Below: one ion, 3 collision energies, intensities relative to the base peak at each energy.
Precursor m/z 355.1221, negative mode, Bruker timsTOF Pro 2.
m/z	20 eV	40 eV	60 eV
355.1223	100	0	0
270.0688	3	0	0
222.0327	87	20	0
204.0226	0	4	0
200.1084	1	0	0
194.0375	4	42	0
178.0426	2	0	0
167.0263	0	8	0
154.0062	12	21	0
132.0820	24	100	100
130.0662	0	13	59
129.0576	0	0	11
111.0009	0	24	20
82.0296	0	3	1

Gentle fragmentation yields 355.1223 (C20H20ClN2O2-) as the main ion, while stronger fragmentation makes 132.0820 (C9H10N-) the main ion.
Question: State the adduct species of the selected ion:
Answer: [M-H]-
Question: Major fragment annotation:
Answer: 222.0327 C11H9ClNO2-, 194.0375 C10H9ClNO-, 154.0062 C7H5ClNO-, 132.0820 C9H10N-, 130.0662 C9H8N-, 129.0576 C9H7N-, 111.0009 C6H4Cl-
Question: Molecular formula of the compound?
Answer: C20H21ClN2O2
Question: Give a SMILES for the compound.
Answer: O=C(CCCNC(=O)c1ccc(Cl)cc1)Nc1ccc2c(c1)CCC2
